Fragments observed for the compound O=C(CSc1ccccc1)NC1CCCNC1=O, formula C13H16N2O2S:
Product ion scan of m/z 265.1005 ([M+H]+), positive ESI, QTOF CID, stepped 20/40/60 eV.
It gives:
70.0653 535 C4H8N+; 77.0386 25 C6H5+; 97.0763 72 C5H9N2+; 115.0869 1000 C5H11N2O+; 123.0265 209 C7H7S+; 150.0371 21 C8H8NS+; 247.0907 31 C13H15N2OS+; 265.1009 55 C13H17N2O2S+
Collision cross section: 157.1
